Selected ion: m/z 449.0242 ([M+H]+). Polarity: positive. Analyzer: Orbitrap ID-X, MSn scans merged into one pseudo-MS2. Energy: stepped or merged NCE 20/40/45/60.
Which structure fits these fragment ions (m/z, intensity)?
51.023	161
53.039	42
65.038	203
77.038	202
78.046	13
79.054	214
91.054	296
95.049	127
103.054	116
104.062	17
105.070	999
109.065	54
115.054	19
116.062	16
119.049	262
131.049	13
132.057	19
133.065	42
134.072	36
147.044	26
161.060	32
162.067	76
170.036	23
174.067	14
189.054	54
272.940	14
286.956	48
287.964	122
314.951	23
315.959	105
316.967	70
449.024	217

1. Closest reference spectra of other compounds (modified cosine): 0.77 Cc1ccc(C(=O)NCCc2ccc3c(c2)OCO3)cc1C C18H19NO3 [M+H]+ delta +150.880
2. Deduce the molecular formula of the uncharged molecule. C20H17IO4
3. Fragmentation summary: 119.049 C8H7O+; 105.070 C8H9+; 91.054 C7H7+
4. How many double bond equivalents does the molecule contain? 12
5. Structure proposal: c1(OCC(=O)c2ccc(C)cc2)ccc2c(C)c(C)c(=O)oc2c1I
